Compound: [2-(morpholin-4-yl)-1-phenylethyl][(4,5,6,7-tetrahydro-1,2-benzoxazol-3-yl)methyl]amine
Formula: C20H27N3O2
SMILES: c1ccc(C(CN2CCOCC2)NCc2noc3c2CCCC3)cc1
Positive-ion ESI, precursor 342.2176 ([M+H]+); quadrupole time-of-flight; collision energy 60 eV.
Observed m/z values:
MAJOR, above 30% of base peak | 190.124 [C12H16NO+], 144.081 [C10H10N+], 130.066 [C9H8N+], 128.062 [C10H8+], 117.065, 105.071 [C8H9+], 103.055 [C8H7+], 91.055 [C7H7+]
MODERATE, 5-30% | 146.097 [C10H12N+], 131.075 [C9H9N+], 129.070 [C10H9+], 127.055 [C10H7+], 119.086 [C9H11+], 115.055 [C9H7+], 79.055 [C6H7+], 77.040 [C6H5+]
MINOR, below 5% | 188.107 [C12H14NO+], 160.113 [C11H14N+], 143.074 [C10H9N+], 118.075
